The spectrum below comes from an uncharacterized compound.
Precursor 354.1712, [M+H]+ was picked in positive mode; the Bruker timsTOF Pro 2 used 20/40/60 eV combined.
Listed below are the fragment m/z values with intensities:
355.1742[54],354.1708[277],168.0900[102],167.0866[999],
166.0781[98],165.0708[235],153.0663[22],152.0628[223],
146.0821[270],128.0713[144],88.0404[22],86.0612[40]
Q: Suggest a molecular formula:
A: C21H23NO4
Q: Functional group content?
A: carboxylic acid; amide; benzene ring; morpholine
Q: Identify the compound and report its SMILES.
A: c1ccc(C(CC(=O)N2CCOC(CC(=O)O)C2)c2ccccc2)cc1
